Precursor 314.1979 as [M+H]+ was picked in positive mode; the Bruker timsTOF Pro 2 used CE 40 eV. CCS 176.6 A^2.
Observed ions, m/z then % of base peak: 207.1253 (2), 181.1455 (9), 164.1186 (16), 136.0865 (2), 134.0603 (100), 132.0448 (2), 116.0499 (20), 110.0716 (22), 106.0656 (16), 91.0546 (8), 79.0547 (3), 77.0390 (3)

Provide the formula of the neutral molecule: C17H23N5O
Candidate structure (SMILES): CNc1ccccc1C(=O)NC1CCN(c2nccn2C)CC1
